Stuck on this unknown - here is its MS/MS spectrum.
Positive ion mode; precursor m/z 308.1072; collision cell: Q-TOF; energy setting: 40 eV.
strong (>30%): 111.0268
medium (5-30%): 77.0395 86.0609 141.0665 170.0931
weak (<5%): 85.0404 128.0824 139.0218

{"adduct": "[M+H]+", "formula": "C14H17N3O3S", "smiles": "Cc1nnc(C2CN(C(=O)C(C)c3cccs3)CCO2)o1"}
